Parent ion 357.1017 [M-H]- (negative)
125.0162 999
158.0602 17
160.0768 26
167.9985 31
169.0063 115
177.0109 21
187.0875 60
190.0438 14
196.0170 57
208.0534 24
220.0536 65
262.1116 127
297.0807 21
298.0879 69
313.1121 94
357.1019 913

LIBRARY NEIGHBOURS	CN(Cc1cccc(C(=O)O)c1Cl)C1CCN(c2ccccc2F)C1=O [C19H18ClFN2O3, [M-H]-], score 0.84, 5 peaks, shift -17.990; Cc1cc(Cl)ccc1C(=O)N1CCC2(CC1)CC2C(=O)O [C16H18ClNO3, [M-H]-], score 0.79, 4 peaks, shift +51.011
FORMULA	C19H19ClN2O3
FRAGMENTS	313.1121 C18H18ClN2O-; 298.0879 C17H15ClN2O-; 262.1116 C17H14N2O-; 220.0536 C12H11ClNO-; 196.0170 C9H7ClNO2-; 187.0875 C11H11N2O-; 169.0063 C8H6ClO2-; 125.0162 C7H6Cl-
NEUTRAL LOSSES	CO2 (carbon dioxide) to 313.1121
GROUPS	carboxylic acid, lactam, tertiary amine, benzene ring, aryl chloride
SMILES	CN(Cc1c(Cl)cccc1C(=O)O)C1CCN(c2ccccc2)C1=O
NAME	3-chloro-2-{[methyl(2-oxo-1-phenylpyrrolidin-3-yl)amino]methyl}benzoic acid
INSTRUMENT	Bruker timsTOF Pro 2
COLLISION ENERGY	20 eV
CCS	184.7
